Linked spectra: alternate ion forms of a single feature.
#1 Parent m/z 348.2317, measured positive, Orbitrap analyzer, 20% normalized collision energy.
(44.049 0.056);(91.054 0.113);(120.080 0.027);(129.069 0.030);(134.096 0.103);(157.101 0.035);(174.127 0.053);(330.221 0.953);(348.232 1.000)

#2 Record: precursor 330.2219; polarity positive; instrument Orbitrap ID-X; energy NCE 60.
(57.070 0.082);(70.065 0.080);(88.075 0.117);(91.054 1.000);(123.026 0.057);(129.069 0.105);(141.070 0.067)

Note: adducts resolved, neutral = 347.2244 from 348.2317 as [M+H]+; 347.2252 from 330.2219 as [M+H-H2O]+.
Molecular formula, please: C24H29NO
Top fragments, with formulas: from the [M+H-H2O]+ precursor, 141.070 C11H9+; 129.069 C10H9+; 91.054 C7H7+; 70.065 C4H8N+; 57.070 C4H9+
Canonical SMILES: CN(CC#CCC(O)(c1ccccc1)C1CCCC1)Cc1ccccc1
